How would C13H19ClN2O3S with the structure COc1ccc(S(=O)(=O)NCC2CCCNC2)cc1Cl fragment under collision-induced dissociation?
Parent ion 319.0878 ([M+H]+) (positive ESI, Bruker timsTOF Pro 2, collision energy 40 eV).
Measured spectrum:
strong, above 30% of base peak: 141.011 204.973 157.006 319.088 98.097. medium, 5-30%: 169.017 125.987 111.000 82.066 77.039 84.081 111.092 113.015 188.978 96.081 97.089.
